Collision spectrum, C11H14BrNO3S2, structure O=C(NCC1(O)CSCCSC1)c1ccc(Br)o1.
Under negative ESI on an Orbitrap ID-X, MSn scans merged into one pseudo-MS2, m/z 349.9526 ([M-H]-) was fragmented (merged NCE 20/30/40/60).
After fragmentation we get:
strong (>30%): 78.918 [Br-] 58.995 [C2H3S-] 289.948 [C9H9BrNO3S-]
medium (5-30%): 98.024 [C4H4NO2-] 349.952 [C11H13BrNO3S2-] 41.998 [CNO-] 243.960 [C8H7BrNO3-] 331.941 [C11H11BrNO2S2-] 204.015 [C7H10NO2S2-] 241.945 [C8H5BrNO3-] 70.029 [C3H4NO-] 187.934 [C5H3BrNO2-]
weak (<5%): 271.937 [C9H7BrNO2S-] 126.001 [C5H4NOS-] 255.960 [C9H7BrNO3-]
